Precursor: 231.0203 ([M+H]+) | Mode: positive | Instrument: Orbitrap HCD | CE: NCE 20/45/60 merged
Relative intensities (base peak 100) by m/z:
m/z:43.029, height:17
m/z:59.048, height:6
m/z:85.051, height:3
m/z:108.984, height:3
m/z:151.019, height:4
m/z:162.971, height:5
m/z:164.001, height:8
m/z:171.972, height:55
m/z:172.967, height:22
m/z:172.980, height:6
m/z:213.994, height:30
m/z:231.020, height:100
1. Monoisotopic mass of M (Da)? 230.0126
2. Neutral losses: H3N (ammonia) to 213.994
3. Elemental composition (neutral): C8H8Cl2N4
4. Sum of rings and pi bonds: 6
5. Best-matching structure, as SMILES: NC(N)=NN=Cc1cccc(Cl)c1Cl
